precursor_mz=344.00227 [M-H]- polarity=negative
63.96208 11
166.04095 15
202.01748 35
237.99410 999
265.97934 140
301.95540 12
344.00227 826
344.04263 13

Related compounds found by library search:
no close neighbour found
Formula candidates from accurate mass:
C10H11Cl2F2N3O4 (+0.2 ppm), C12H13ClN3O3PS (-2.4 ppm), C13H13Cl2N3O2S (-2.9 ppm); 59 CHNOPSFCl formulas within 5 ppm
So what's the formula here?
C13H13Cl2N3O2S
Can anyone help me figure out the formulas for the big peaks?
265.97934 C10H5ClN3O2S-; 237.99410 C10H6Cl2N3-; 202.01748 C10H5ClN3-
Annotated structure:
CC(C)S(=O)(=O)c1ccccc1Nc1nc(Cl)ncc1Cl
Instrument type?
Orbitrap ID-X, MSn scans merged into one pseudo-MS2
Energy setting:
merged NCE 20/40/45/60
